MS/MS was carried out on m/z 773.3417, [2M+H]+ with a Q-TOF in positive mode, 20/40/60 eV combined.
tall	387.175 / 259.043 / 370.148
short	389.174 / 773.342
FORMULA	C21H26N2O3S
FRAGMENTS	370.148 C21H24NO3S+; 259.043 C14H11O3S+
SMILES	CC(N)C1CCCN(C(=O)c2cccc(CS(=O)(=O)c3ccccc3)c2)C1
